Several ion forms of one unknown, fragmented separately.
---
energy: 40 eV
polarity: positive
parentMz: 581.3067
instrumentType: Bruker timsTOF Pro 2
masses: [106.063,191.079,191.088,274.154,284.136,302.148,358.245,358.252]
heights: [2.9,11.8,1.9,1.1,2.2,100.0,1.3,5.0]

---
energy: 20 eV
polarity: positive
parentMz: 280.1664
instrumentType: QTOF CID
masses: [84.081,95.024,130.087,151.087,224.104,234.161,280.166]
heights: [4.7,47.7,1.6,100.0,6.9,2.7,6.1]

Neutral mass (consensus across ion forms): 279.1587 from 581.3067 as [2M+Na]+; 279.1591 from 280.1664 as [M+H]+
Which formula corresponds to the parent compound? C14H21N3O3
Product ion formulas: from the [2M+Na]+ precursor, 302.148 C14H21N3NaO3+
Molecule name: (2R)-1-(1-tert-butyl-1H-pyrazole-4-carbonyl)piperidine-2-carboxylic acid
Best-matching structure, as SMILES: CC(C)(C)n1cc(C(=O)N2CCCCC2C(=O)O)cn1
